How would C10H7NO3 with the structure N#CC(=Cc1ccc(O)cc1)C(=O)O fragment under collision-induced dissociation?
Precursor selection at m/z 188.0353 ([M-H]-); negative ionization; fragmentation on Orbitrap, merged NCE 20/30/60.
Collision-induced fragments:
50.003 22 C3N-
93.034 100 C6H5O-
144.045 22 C9H6NO-
188.035 13 C10H6NO3-
